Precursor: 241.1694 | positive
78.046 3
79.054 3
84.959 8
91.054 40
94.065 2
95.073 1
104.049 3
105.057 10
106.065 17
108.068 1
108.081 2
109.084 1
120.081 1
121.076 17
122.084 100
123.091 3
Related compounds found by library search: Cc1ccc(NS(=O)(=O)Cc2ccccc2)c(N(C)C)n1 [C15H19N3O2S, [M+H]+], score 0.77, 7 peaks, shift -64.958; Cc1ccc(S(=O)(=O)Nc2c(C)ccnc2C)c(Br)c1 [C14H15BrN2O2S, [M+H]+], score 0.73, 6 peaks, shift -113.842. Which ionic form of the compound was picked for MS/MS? [M+H]+. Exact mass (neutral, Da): 240.1626. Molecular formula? C16H20N2. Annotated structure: Cc1ccc(NCCCc2ccccc2)c(N)c1. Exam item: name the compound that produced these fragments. JSH-23. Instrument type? Orbitrap ID-X. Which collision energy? NCE 60.
